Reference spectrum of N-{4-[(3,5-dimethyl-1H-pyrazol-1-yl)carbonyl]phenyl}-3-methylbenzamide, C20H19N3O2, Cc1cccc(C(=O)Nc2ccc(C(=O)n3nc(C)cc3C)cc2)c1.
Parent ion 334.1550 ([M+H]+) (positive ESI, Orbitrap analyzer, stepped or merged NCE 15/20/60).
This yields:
strong (>30%): 119.049 [C8H7O+] 238.086 [C15H12NO2+]
medium (5-30%): 91.054 [C7H7+] 109.064 121.028
